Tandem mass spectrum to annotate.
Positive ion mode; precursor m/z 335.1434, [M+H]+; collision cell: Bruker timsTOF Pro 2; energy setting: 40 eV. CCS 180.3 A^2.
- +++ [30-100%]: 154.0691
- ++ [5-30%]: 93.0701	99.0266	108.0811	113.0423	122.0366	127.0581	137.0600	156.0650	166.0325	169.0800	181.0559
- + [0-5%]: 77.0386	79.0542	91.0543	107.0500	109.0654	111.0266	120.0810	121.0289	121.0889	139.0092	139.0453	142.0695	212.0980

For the [M+H]+ case the neutral comes to 335.1434 - 1.0073 = 334.1361 Da.
Of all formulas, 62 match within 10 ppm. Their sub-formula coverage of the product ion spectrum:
C14H23FN2O4S -0.4 ppm, 97%
C10H22N8OS2 +1.0 ppm, 83%
C17H22N2O3S +3.0 ppm, 97%
C12H23ClN6OS +5.6 ppm, 87%
C11H23N6O2PS +6.1 ppm, 99%
Equal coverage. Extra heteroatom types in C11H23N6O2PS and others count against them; C17H22N2O3S stands (+3.0 ppm, RDBE 8).
Main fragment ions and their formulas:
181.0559 C9H11NOS+, loss of C8H12NO2
169.0800 C8H13N2S+, loss of C9H10O3
154.0691 C8H12NS+, loss of C9H11NO3
137.0600 C8H9O2+, loss of C9H14N2OS
122.0366 C7H6O2+, loss of C10H17N2OS
Observed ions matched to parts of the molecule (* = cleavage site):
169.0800 *NCc1nc(C(C)(C)C)cs1
154.0691 *Cc1nc(C(C)(C)C)cs1
137.0600 *COc1ccccc1OC
122.0366 *Oc1ccccc1OC
On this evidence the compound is N-[(4-tert-butyl-1,3-thiazol-2-yl)methyl]-2-(2-methoxyphenoxy)acetamide (C17H22N2O3S), SMILES COc1ccccc1OCC(=O)NCc1nc(C(C)(C)C)cs1.
